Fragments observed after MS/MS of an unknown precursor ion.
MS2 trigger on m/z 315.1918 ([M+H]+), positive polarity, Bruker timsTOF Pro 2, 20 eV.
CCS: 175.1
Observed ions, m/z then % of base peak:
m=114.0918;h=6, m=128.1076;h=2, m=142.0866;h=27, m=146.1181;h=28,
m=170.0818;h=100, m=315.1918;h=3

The [M+H]+ assignment implies a neutral mass of 315.1918 - 1.0073 = 314.1845 Da.
Of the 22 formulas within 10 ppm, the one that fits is C15H26N2O5 (+1.1 ppm, RDBE 4).
Going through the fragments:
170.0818 C8H12NO3+, loss of C7H15NO2
146.1181 C7H16NO2+, loss of C8H11NO3
142.0866 C7H12NO2+, loss of C8H15NO3
114.0918 C6H12NO+, loss of C9H15NO4
Record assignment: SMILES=COCC1(O)CCN(C(=O)CN2CCCCC(O)C2=O)CC1; formula=C15H26N2O5
